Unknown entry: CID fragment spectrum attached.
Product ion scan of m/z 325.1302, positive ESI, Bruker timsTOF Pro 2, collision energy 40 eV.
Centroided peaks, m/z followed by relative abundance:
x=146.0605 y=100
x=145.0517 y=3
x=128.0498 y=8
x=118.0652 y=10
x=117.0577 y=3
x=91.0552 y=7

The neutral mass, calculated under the [M+H]+ assumption, is 325.1302 - 1.0073 = 324.1229 Da.
Entry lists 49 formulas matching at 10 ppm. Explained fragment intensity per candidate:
C10H16N10OS 0.0 ppm, 100%
C14H17FN4O4 -1.4 ppm, 100%
C17H16N4O3 +2.1 ppm, 100%
C15H13FN8 -5.5 ppm, 100%
C17H16F4N2 -6.3 ppm, 100%
Same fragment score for C17H16N4O3 and C15H13FN8; reported formula C17H16N4O3 (error +2.1 ppm, RDBE 12).
Interpreting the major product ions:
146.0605 C9H8NO+, loss of C8H9N3O2
128.0498 C9H6N+, loss of C8H11N3O3
118.0652 C8H8N+, loss of C9H9N3O3
91.0552 C7H7+, loss of C10H10N4O3; benzyl/tropylium
Substructure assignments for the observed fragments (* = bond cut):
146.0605 *Cc1ccc2c(c1)CNC2=O
Candidate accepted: O=C(NCc1ccc2c(c1)CNC2=O)c1cc(=O)[nH]c(C2CC2)n1, C17H16N4O3.
